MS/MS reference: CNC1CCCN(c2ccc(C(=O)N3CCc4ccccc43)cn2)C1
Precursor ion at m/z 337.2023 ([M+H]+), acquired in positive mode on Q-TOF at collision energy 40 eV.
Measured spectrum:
**Small [≤ 5 %]** 147.057 [C8H7N2O+]; 159.093 [C10H11N2+]; 187.087 [C11H11N2O+]; 223.088 [C14H11N2O+]
**Medium [5–30 %]** 135.056 [C7H7N2O+]; 160.100 [C10H12N2+]; 161.072 [C9H9N2O+]; 278.130 [C17H16N3O+]
**Large [> 30 %]** 189.103 [C11H13N2O+]; 252.114 [C15H14N3O+]; 306.161 [C19H20N3O+]
